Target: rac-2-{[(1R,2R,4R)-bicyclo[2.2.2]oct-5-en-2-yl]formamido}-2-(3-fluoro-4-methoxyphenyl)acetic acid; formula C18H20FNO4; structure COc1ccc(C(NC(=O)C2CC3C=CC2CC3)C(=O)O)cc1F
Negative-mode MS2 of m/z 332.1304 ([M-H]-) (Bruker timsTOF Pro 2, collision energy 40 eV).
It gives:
136.019 <20%>, 138.036 <100%> (C7H5FNO-), 165.020 <2%>, 230.063 <11%> (C13H9FNO2-), 245.122 <2%>, 255.108 <4%>, 256.089 <3%> (C16H13FO2-), 258.092 <2%>, 272.109 <8%> (C16H15FNO2-), 273.117 <4%> (C16H16FNO2-), 288.139 <4%> (C17H19FNO2-)
CCS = 197.2
